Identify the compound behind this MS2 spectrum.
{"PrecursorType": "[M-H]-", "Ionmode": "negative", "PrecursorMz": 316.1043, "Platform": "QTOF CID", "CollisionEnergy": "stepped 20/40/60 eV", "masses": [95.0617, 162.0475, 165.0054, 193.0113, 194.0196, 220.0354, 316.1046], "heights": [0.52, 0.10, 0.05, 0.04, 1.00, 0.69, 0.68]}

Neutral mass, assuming [M-H]-: 316.1043 + 1.0073 = 317.1116 Da.
Taking C15H16FN5S from the 48 candidates at 10 ppm (+1.7 ppm error, RDBE 10).
Sub-formulas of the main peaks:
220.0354 C10H7FN3S-, loss of C5H8N2
194.0196 C8H5FN3S-, loss of C7H10N2
162.0475 C8H5FN3-, loss of C7H10N2S
95.0617 C5H7N2-, loss of C10H8FN3S
Matched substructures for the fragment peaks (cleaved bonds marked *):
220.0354 *CCSc1nnc(-c2ccccc2F)[nH]1
194.0196 *Sc1nnc(-c2ccccc2F)[nH]1
162.0475 *c1nnc(-c2ccccc2F)[nH]1
95.0617 *n1nc(C)cc1C
Final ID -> Cc1cc(C)n(CCSc2nnc(-c3ccccc3F)[nH]2)n1 | C15H16FN5S
